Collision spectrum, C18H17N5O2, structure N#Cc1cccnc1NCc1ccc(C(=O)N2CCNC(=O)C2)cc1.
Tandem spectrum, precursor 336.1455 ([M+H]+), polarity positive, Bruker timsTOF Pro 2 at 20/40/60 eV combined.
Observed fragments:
217.0984|999
236.0824|155
189.1028|147
118.0422|132
90.0472|103
160.0762|99
91.0547|97
208.0879|97
279.1246|68
336.1463|57
89.0391|38
146.0609|21
